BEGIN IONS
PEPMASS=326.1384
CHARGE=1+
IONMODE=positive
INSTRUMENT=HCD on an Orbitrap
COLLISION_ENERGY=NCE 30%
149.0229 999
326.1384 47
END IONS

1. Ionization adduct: [M+H]+
2. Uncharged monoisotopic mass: 325.1314
3. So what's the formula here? C19H19NO4
4. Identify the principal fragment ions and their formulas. 149.0229 C8H5O3+
5. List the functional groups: amide; benzene ring
6. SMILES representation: CN(CC1Cc2ccccc2CO1)C(=O)c1ccc2c(c1)OCO2
